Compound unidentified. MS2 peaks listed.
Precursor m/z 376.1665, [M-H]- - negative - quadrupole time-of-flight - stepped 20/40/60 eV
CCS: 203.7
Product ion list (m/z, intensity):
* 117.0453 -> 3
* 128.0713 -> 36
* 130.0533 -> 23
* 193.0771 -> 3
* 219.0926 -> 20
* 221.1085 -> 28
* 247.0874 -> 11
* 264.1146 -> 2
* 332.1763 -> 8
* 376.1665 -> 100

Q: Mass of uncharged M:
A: 377.1739
Q: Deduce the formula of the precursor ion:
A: C22H22N3O3-
Q: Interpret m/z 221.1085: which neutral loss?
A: C7H9NO3
Q: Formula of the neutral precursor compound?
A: C22H23N3O3
Q: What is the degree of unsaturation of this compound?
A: 13
Q: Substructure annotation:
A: carboxylic acid, amide, benzene ring, pyrrolidine, imidazole
Q: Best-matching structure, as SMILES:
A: CC1(C(=O)O)CCN(C(=O)CCc2nc3ccccc3n2-c2ccccc2)C1
